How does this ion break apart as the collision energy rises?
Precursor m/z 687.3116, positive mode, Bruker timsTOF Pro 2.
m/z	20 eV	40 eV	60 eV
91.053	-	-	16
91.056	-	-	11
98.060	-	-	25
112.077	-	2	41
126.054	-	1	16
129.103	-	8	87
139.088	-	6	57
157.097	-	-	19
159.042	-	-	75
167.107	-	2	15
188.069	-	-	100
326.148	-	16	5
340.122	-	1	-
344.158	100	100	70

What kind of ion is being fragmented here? [2M+H]+
Neutral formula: C16H20F3N3O2
Assigned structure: CN1CC(NC(=O)CNC(c2ccccc2)C(F)(F)F)CCC1=O
